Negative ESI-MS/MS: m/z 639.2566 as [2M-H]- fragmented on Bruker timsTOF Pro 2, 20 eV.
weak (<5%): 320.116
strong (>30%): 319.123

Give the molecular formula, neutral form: C15H20N4O2S
